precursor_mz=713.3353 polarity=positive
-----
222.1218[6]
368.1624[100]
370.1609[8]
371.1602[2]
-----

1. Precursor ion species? [2M+Na]+
2. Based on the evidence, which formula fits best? C15H27N3O4S
3. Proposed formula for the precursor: C30H54N6NaO8S2+
4. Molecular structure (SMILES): O=C(N1CCOCC1)N1CCN(S(=O)(=O)C2CCCCC2)CC1
5. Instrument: Bruker timsTOF Pro 2
6. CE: 60 eV
7. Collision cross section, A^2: 258.9
